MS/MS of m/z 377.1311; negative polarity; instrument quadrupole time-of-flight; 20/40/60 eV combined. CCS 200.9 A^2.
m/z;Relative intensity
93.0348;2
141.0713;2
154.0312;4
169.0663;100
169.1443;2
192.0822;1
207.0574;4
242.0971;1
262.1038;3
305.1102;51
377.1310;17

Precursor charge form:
[M-H]-
Which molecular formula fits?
C22H19FN2O3
Substructure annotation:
amide, benzene ring, aryl fluoride
Output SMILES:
CC(Oc1ccc(-c2ccccc2)cc1)C(=O)Nc1ccc(F)c(C(N)=O)c1
